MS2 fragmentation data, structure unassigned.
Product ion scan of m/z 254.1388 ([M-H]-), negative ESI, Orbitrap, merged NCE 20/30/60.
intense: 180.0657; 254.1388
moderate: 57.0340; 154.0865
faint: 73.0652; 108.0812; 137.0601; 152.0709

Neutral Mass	255.1471
Precursor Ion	C13H20NO4-
Fragments	180.0657 C9H10NO3-, 154.0865 C8H12NO2-, 57.0340 C3H5O-
Neutral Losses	C5H8O2 (C5H8O2 (Boc group as isobutene + CO2)) to 154.0865
Formula	C13H21NO4
Rdbe	4
Groups	carboxylic acid; carbamate; piperidine
Smiles	CC(C)(C)OC(=O)N1CCC2(CC2)CC1C(=O)O
